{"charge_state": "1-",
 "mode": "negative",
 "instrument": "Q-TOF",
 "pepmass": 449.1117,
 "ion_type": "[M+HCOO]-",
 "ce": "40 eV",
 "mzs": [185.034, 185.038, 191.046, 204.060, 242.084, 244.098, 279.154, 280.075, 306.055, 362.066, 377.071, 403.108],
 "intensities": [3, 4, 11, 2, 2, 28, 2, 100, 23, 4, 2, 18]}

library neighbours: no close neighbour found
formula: C20H21ClN2O5
smiles: O=C(NCc1ccco1)C1CCCN1C(=O)c1cc(Cl)c2c(c1)OCCCO2
